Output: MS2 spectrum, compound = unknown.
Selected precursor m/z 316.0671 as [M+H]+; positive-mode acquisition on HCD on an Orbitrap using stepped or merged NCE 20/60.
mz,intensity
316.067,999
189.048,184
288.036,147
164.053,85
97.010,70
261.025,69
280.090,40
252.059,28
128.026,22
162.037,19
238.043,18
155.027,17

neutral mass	315.0597
precursor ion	C16H15ClN3S+
formula	C16H14ClN3S
rdbe	11
groups	aniline nitrogen; benzene ring; thiophene; pyrimidine; aryl chloride
smiles	Clc1cccc(Nc2ncnc3sc4c(c23)CCCC4)c1
